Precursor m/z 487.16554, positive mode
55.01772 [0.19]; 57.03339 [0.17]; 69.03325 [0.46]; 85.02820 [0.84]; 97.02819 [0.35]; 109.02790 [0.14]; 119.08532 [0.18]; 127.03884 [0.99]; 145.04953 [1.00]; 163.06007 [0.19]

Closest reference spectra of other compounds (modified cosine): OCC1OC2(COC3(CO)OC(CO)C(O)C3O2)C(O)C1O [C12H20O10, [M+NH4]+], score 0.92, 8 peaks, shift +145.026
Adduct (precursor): [M+H-H2O]+
Which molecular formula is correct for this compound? C18H32O16
Key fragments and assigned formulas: 145.04953 C6H9O4+, 127.03884 C6H7O3+, 97.02819 C5H5O2+, 85.02820 C4H5O2+, 69.03325 C4H5O+
Q: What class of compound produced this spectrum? Organic oxygen compounds > Organooxygen compounds > Carbohydrates and carbohydrate conjugates
Substructure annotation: alcohol; glycoside
Compound: Melezitose
Structural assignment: OCC1OC(OC2C(O)C(CO)OC2(CO)OC2OC(CO)C(O)C(O)C2O)C(O)C(O)C1O
Which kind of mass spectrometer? Orbitrap ID-X
Energy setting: stepped or merged NCE 15/20/60
